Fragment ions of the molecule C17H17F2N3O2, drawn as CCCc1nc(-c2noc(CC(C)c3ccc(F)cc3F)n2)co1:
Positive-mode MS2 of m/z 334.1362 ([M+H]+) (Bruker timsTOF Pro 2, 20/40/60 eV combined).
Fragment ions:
big peaks (>30%): 141.0515 [C8H7F2+]
mid-size peaks (5-30%): 334.1368 [C17H18F2N3O2+] 152.0823 [C7H10N3O+] 121.0452 [C8H6F+] 101.0391 [C8H5+] 127.0358 [C7H5F2+]
small peaks (<5%): 83.0247 75.0236 129.0453
